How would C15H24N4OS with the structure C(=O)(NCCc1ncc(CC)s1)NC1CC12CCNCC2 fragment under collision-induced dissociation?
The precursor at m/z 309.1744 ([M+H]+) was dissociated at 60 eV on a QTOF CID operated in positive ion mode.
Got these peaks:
77.039 3
79.055 3
81.071 7
82.066 4
85.011 7
87.027 26
91.055 2
94.066 3
95.074 5
110.097 12
112.022 20
113.030 8
125.030 50
127.046 22
128.054 46
140.054 100
153.103 3
183.059 9
Ion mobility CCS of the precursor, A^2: 176.6
